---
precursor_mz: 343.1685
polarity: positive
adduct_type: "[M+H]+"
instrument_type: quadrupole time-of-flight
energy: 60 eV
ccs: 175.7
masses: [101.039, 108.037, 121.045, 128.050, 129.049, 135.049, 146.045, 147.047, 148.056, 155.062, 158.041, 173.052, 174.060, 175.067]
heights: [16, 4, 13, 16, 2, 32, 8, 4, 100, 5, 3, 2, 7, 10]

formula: C17H19FN6O
groups: methoxy, tertiary amine, benzene ring, pyrrolidine, pyrazole, aryl fluoride
smiles: COC1CN(Cc2ccnn2-c2ccc(F)cc2)CC1c1c[nH]nn1
